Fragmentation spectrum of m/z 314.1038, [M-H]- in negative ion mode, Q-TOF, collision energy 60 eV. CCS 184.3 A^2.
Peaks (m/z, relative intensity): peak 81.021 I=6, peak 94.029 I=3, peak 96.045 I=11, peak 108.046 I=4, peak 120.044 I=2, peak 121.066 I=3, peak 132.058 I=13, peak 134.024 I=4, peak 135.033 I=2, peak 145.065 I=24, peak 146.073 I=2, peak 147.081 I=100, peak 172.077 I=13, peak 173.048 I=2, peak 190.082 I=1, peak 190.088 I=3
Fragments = 172.077 C11H10NO-, 147.081 C10H11O-, 145.065 C10H9O-, 134.024 C7H4NO2-, 132.058 C9H8O-, 121.066 C8H9O-, 108.046 C6H6NO-, 96.045 C5H6NO-
Formula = C17H17NO5
Groups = carboxylic acid; amide; benzene ring; furan
Smiles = Cc1cc2c(cc1C)OC(C(=O)NCc1ccc(C(=O)O)o1)C2
